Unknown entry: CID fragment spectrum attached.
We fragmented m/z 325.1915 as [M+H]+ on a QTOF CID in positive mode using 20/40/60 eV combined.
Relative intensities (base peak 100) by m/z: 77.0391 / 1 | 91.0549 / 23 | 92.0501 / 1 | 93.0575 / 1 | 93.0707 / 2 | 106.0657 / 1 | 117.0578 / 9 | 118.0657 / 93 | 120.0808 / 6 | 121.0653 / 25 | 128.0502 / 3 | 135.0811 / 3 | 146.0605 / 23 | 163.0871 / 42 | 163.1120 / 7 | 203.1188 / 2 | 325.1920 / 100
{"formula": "C20H24N2O2", "smiles": "c1cccc(OC)c1CC(C)(C)NC(=O)C1CC1c1cccnc1", "name": "N-[1-(2-methoxyphenyl)-2-methylpropan-2-yl]-2-(pyridin-3-yl)cyclopropane-1-carboxamide"}
